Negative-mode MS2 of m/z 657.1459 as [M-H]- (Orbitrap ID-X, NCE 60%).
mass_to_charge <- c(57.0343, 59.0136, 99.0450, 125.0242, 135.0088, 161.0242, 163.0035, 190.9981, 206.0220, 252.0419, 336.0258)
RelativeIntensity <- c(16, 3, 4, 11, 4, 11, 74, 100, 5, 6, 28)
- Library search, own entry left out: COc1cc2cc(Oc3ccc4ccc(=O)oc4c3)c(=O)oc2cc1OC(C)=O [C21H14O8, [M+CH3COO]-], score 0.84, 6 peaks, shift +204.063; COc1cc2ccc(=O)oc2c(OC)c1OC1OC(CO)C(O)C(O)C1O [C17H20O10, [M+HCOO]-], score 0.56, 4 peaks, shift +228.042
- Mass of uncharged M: 658.1534
- Which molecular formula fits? C31H30O16
- What's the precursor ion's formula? C31H29O16-
- Give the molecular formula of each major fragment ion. 336.0258 C18H8O7-; 206.0220 C10H6O5-; 161.0242 C9H5O3-; 135.0088 C7H3O3-; 125.0242 C6H5O3-; 99.0450 C5H7O2-; 59.0136 C2H3O2-; 57.0343 C3H5O-
- Class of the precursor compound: Coumarins and derivatives / Coumarin glycosides
- Pathway, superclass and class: Shikimates and Phenylpropanoids / Coumarins / Simple coumarins
- Anyone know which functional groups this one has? carboxylic acid, ester, alcohol, methoxy, glycoside, benzene ring
- Which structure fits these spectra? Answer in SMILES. COc1cc2cc(Oc3ccc4ccc(=O)oc4c3)c(=O)oc2cc1OC1OC(COC(=O)CC(C)(O)CC(=O)O)C(O)C(O)C1O
- What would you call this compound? HY-N8128
- Producer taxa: Wikstroemia retusa, Wikstroemia canescens, Ruta corsica, Ruta chalepensis
